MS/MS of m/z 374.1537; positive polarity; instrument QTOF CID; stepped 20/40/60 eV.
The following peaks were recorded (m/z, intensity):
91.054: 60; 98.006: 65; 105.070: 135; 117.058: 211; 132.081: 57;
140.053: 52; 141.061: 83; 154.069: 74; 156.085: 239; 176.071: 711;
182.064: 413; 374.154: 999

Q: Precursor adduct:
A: [M+H]+
Q: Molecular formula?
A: C19H23N3O3S
Q: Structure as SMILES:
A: CC(C)(C)c1nc(C)c(C(=O)NCc2cccc(N3CCOC3=O)c2)s1
